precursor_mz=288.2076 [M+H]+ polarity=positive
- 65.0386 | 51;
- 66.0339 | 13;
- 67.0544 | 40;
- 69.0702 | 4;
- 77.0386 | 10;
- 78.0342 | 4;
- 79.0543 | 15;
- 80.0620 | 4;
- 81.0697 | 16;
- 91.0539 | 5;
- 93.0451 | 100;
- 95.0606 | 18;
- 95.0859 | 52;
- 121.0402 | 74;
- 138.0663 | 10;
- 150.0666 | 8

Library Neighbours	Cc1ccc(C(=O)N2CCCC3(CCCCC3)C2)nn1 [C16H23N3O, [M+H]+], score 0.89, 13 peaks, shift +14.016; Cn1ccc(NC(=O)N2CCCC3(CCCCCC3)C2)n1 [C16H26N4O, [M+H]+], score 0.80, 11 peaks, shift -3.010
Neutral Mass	287.1998
Candidate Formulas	C17H25N3O (+2.0 ppm), C14H26FN3O2 (-2.0 ppm), C7H23F2N9O (+3.3 ppm); 8 CHNOPSFCl formulas within 10 ppm
Formula	C17H25N3O
Fragments	121.0402 C6H5N2O+; 95.0859 C7H11+; 93.0451 C5H5N2+
Groups	amide
Smiles	Cc1ccc(C(=O)N2CC3(CCCCC3)C2C(C)C)nn1
Instrument	Bruker timsTOF Pro 2
Collision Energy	60 eV
Ccs	172.6
